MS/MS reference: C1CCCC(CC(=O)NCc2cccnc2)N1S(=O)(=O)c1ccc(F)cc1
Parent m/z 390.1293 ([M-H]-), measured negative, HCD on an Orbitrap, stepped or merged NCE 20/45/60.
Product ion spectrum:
- dominant, > 30 %: 95.0293,158.9908,174.0016,256.0794,390.1270
- intermediate, 5–30 %: 63.9616,64.9695,110.0401
